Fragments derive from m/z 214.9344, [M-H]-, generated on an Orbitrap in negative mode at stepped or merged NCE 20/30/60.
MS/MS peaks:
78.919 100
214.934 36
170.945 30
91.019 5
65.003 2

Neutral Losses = CO2 (carbon dioxide) to 170.945
Formula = C7H5BrO3
Smiles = O=C(O)c1ccc(Br)c(O)c1
Name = 4-Bromo-3-hydroxybenzoic acid
